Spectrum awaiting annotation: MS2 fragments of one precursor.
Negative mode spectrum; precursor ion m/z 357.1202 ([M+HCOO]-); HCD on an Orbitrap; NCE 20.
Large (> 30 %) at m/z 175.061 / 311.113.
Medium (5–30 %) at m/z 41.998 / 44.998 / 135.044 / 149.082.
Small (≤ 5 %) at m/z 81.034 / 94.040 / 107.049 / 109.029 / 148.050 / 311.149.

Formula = C16H16N4O3
Smiles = O=C(Cc1ccc2c(c1)OCO2)N1CC(Nc2ccncn2)C1
